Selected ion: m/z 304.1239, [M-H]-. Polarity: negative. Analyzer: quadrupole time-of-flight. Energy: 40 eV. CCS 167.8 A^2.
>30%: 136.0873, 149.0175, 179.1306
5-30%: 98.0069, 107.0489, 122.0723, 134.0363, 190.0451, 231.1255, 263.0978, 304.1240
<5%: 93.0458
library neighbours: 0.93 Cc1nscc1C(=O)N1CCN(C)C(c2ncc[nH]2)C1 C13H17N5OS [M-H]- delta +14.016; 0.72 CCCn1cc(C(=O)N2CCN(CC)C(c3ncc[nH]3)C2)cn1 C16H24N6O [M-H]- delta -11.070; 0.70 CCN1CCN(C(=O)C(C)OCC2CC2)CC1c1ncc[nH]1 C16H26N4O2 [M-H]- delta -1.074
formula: C14H19N5OS
fragments: 190.0451 C9H8N3S-; 179.1306 C9H15N4-; 149.0175 C7H5N2S-; 136.0873 C7H10N3-; 98.0069 C4H4NS-
smiles: CCN1CCN(C(=O)c2csnc2C)CC1c1ncc[nH]1
